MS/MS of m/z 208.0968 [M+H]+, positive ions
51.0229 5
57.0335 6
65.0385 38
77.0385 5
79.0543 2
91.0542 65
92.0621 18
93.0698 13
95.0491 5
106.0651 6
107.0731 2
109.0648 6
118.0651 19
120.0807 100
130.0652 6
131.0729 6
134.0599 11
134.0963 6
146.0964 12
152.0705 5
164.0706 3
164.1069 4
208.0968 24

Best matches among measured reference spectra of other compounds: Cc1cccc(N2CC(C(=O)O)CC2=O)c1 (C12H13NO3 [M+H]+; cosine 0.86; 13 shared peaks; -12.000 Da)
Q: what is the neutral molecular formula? C11H13NO3
Calculate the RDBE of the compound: 6
What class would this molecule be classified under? Toluenes
Top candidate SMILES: Cc1cccc(N2CC(CO)OC2=O)c1
Best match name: Toloxatone
Which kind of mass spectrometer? Orbitrap ID-X, MSn scans merged into one pseudo-MS2
CE: NCE 20/30/40/60 merged
